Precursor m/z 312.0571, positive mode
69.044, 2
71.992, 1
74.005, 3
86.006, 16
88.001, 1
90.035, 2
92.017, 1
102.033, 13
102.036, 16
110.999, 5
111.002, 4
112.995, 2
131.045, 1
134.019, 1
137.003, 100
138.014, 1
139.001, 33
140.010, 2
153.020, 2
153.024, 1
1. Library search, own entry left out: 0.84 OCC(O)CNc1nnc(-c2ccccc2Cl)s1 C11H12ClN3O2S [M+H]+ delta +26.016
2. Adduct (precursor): [M+H]+
3. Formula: C13H14ClN3O2S
4. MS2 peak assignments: 111.002 C4H3N2S+, 110.999 C6H4Cl+
5. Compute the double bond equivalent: 8
6. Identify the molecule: {4-[5-(2-chlorophenyl)-1,3,4-thiadiazol-2-yl]morpholin-2-yl}methanol
7. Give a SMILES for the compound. OCC1CN(c2nnc(-c3ccccc3Cl)s2)CCO1
8. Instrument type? Bruker timsTOF Pro 2
9. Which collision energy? 60 eV
10. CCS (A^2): 167.4
